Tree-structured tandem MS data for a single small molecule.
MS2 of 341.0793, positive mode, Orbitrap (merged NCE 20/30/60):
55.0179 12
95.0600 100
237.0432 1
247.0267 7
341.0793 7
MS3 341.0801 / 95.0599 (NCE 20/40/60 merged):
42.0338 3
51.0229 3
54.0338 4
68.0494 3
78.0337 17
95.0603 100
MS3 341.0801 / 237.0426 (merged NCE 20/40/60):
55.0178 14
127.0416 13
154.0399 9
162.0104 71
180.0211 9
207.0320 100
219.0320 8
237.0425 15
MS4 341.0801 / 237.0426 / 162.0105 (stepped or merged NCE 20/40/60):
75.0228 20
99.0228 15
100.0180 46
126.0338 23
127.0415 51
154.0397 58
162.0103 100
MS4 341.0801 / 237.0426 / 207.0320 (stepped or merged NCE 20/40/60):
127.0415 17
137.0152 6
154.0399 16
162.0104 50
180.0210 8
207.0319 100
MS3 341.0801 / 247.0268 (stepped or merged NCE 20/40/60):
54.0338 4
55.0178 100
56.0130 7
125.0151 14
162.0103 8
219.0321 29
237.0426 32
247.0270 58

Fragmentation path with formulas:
C17H14ClN4O2+, minus C12H7ClN2O2 gives C5H7N2+
C17H14ClN4O2+, minus C5H6N2 gives C12H8ClN2O2+
{"adduct": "[M+H]+", "formula": "C17H13ClN4O2", "smiles": "O=C(Cn1cnc(-c2ccc(Cl)cc2)cc1=O)Nc1ccncc1"}
